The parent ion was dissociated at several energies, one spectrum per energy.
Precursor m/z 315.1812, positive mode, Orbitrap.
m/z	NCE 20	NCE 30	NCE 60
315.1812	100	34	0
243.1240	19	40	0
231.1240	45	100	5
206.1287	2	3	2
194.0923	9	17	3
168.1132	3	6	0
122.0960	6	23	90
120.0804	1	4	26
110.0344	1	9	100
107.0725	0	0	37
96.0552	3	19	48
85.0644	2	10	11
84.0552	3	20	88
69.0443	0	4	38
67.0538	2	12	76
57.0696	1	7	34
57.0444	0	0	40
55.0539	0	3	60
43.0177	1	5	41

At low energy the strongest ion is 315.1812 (C17H23N4O2+), but at high energy 110.0344 (C4H4N3O+) outgrows it.
Adduct: [M+H]+
Fragments: 243.1240 C13H15N4O+; 231.1240 C12H15N4O+; 194.0923 C9H12N3O2+; 122.0960 C8H12N+; 120.0804 C8H10N+; 110.0344 C4H4N3O+; 107.0725 C7H9N+; 96.0552 C4H6N3+
Formula: C17H22N4O2
Smiles: Cc1ccc(NC(=O)Nc2cnn(C3CCOCC3)c2)cc1C
